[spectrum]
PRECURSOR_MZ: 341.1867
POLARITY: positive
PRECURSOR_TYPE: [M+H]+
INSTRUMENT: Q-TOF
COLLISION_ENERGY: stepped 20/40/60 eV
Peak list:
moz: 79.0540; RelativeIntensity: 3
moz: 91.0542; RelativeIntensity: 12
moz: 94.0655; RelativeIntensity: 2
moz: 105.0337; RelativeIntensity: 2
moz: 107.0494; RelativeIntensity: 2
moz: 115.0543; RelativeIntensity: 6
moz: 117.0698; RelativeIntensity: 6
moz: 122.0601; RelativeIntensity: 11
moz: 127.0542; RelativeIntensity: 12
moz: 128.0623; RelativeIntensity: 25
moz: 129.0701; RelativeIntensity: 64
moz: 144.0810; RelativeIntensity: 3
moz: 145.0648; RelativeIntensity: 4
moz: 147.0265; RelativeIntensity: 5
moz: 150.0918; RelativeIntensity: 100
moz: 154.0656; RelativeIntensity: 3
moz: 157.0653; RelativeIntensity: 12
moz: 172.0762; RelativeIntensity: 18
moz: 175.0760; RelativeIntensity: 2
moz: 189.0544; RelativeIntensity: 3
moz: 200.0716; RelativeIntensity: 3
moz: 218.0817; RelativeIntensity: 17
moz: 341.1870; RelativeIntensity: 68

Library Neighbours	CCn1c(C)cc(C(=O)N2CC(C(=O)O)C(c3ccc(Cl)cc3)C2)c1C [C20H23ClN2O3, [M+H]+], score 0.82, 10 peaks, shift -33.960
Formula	C20H24N2O3
Fragments	150.0918 C9H12NO+, 129.0701 C10H9+, 128.0623 C10H8+
Groups	carboxylic acid, amide, benzene ring, pyrrolidine
Smiles	CCn1c(C)cc(C(=O)N2CC(C(=O)O)C(c3ccccc3)C2)c1C
